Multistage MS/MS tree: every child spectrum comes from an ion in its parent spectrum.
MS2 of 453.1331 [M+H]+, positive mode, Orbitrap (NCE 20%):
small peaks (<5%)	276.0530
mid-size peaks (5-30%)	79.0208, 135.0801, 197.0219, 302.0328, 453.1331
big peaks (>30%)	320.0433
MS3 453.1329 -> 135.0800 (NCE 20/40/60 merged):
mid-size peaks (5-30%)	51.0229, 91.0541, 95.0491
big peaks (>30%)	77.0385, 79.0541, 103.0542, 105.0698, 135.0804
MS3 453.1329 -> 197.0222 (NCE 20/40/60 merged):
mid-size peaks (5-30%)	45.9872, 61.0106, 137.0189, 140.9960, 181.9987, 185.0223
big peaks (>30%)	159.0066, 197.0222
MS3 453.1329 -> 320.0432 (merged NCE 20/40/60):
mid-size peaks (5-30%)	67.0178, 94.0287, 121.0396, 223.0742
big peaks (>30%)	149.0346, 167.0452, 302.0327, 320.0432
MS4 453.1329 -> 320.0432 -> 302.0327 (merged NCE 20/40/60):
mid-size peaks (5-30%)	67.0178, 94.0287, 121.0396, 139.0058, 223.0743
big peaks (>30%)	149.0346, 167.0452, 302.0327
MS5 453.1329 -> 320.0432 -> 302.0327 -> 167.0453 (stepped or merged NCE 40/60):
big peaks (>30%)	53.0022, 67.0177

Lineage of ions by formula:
C23H22ClN4O4+ -(C14H11ClN4O3)-> C9H11O+
formula	C23H21ClN4O4
smiles	COc1ccccc1CCNC(=O)c1cn(C)c2c(=O)n(-c3ccc(Cl)cc3)c(=O)[nH]c12
